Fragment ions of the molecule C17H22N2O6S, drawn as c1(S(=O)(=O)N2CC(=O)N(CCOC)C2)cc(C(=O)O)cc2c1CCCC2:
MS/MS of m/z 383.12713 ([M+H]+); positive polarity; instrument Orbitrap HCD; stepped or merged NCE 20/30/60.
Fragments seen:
30-100% at m/z 131.08532 127.08615 91.05396 88.07531.
5-30% at m/z 383.12671 365.11621 351.10093 193.08566 175.02133 129.06968 116.06185 111.05492 59.04887 58.06487 56.04923 42.03369.
